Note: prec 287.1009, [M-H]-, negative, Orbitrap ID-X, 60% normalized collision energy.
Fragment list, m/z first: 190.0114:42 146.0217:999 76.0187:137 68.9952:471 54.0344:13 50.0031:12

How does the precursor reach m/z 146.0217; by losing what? C7H11NO2. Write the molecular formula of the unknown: C13H15F3N2O2. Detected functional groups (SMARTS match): amide, pyridine, trifluoromethyl. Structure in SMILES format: O=C(NCC1CCCOC1)c1ccc(C(F)(F)F)nc1.
